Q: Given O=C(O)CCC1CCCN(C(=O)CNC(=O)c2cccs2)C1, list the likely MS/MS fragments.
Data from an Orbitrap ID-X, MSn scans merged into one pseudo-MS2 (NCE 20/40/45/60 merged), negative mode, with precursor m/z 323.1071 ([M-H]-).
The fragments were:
|m/z (Th)|int|annotation|
|-----|-----|-----|
|323.1065|999|C15H19N2O4S-|
|239.1034|22|C11H15N2O4-|
|195.1138|219|C10H15N2O2-|
|177.1033|25|C10H13N2O-|
|165.9967|167|C7H4NO2S-|
|156.1028|719|C8H14NO2-|
|122.0071|136|C6H4NS-|
|99.0199|25|C3H3N2O2-|
|94.9961|108|C5H3S-|
|82.9957|358|C4H3S-|
|68.9804|24||
|41.9983|80|CNO-|
